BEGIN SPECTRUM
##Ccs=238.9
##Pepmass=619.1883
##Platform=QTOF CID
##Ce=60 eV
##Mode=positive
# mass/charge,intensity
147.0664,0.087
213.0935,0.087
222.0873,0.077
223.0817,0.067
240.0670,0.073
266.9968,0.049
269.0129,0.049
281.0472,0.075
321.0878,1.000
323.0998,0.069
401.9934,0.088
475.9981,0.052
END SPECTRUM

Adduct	[2M+Na]+
Formula	C13H18N2O4S
Groups	amide; sulfone; benzene ring
Smiles	CCS(=O)(=O)c1ccc(C(=O)NCCNC(C)=O)cc1
Name	N-(2-{[4-(ethanesulfonyl)phenyl]formamido}ethyl)acetamide
